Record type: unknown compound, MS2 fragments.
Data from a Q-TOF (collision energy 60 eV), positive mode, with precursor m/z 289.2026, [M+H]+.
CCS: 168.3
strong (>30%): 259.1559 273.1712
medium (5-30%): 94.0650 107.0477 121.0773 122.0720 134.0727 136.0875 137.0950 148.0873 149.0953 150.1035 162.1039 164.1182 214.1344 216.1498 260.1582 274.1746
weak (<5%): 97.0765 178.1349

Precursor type [M+H]+; M(neutral) = 289.2026 - 1.0073 = 288.1953 Da.
We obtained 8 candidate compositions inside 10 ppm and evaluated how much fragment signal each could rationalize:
C16H24N4O +1.1 ppm, 88%
C14H29N2O2P -4.7 ppm, 82%
C9H21FN10 +6.4 ppm, 82%
Formula C16H24N4O matches the most product ion signal (+1.1 ppm, 7 rings plus double bonds).
Main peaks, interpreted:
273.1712 C15H21N4O+, loss of CH4
259.1559 C14H19N4O+, loss of C2H6
216.1498 C13H18N3+, loss of C3H7NO
214.1344 C13H16N3+, loss of C3H9NO
164.1182 C9H14N3+, loss of C7H11NO
150.1035 C8H12N3+, loss of C8H13NO
148.0873 C8H10N3+, loss of C8H15NO
136.0875 C7H10N3+, loss of C9H15NO
122.0720 C6H8N3+, loss of C10H17NO
Here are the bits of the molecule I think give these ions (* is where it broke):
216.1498 *C1(*)CCCN(c2ccnc(C(C)(C)C)n2)C1
214.1344 *C1(*)CCCN(c2ccnc(C(C)(C)C)n2)C1
150.1035 *N(*)c1ccnc(C(C)(C)C)n1
148.0873 *N(*)c1ccnc(C(C)(C)C)n1
So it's CC(C)(C)c1nccc(N2CCCC3(CNC(=O)C3)C2)n1, which fits C16H24N4O.
